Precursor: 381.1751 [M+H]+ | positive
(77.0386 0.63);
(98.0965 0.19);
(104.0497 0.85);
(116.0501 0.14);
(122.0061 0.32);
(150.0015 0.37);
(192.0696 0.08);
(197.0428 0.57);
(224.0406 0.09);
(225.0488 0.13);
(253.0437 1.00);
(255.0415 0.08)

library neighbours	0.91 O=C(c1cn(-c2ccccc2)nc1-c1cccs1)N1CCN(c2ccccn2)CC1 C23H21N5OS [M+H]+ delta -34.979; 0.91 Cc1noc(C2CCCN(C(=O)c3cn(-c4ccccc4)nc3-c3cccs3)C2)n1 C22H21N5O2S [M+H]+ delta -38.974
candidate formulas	C21H24N4OS (+1.9 ppm), C9H24F3N8O3P (+4.5 ppm), C18H34ClO2PS (-7.2 ppm), C13H22F6N4O2 (+8.2 ppm), C20H23F3N2O2 (-8.8 ppm); 86 CHNOPSFCl formulas within 10 ppm
formula	C21H24N4OS
rdbe	12
name	N-methyl-N-(1-methylpiperidin-4-yl)-1-phenyl-3-(thiophen-2-yl)-1H-pyrazole-4-carboxamide
smiles	CN1CCC(N(C)C(=O)c2cn(-c3ccccc3)nc2-c2cccs2)CC1
instrument	Bruker timsTOF Pro 2
collision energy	60 eV
ccs	195.9
